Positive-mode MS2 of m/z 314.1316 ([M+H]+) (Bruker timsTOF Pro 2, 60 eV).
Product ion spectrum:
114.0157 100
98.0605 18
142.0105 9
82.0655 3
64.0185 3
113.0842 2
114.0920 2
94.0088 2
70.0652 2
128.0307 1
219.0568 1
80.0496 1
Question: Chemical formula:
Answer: C14H17F2N3O3
Question: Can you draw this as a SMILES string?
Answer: C(=O)(NC)C1(COC)CCCN1C(=O)c1ncc(F)cc1F
